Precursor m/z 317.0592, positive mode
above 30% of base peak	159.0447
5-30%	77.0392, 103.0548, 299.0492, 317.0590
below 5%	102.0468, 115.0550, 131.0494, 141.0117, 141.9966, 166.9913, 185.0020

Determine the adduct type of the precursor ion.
[M+H]+
Which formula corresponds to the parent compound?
C15H12N2O4S
Key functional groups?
carboxylic acid, amide, benzene ring, furan, thiazole
What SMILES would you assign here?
N(Cc1nc(C(=O)O)cs1)C(=O)c1oc2ccccc2c1C
Instrument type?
Bruker timsTOF Pro 2
Collision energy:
20/40/60 eV combined
CCS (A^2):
234.2
